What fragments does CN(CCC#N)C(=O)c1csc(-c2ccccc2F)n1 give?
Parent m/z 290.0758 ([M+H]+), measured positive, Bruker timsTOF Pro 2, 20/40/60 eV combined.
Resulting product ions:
206.0077:1000 [C10H5FNOS+] 178.0128:238 [C9H5FNS+] 134.0410:153 290.0761:129 [C14H13FN3OS+] 107.0298:27 151.0020:25
146.0408:24
Collision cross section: 160.3
